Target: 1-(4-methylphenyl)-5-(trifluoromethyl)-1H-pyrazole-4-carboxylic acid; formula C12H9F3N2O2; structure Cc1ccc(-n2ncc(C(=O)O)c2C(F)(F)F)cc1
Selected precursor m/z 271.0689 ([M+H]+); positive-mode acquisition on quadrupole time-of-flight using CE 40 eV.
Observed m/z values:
```text
  [91.0549,100]
  [130.0658,25]
  [141.0101,18]
  [155.0613,23]
  [156.0678,16]
  [163.0115,17]
  [180.0625,19]
  [183.0563,21]
  [187.0668,39]
  [190.0472,18]
  [207.0734,16]
  [231.0568,21]
```
Collision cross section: 152.3
